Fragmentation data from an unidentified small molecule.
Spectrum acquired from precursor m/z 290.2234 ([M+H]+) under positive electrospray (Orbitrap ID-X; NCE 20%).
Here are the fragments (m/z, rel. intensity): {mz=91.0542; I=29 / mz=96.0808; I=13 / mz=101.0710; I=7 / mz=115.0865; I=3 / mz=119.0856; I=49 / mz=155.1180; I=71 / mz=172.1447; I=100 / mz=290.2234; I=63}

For [M+H]+ the neutral molecule weighs 290.2234 - 1.0073 = 289.2161.
Mass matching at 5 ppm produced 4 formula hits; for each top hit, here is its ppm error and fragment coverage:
C14H28FN3O2 -1.5 ppm, 71%
C17H27N3O +2.5 ppm, 100%
C15H32NO2P -3.3 ppm, 5%
C16H32ClNO -3.9 ppm, 0%
In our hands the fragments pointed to C17H27N3O: +2.5 ppm, RDBE 6.
Going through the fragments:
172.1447 C8H18N3O+, loss of C9H10
155.1180 C8H15N2O+, loss of C9H13N
119.0856 C9H11+, loss of C8H17N3O
115.0865 C5H11N2O+, loss of C12H17N
101.0710 C4H9N2O+, loss of C13H19N
96.0808 C6H10N+, loss of C11H18N2O
91.0542 C7H7+, loss of C10H21N3O; benzyl/tropylium
The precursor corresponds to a C17H27N3O species with structure CCC(NC1CCN(CC(=O)NC)CC1)c1ccccc1.
Note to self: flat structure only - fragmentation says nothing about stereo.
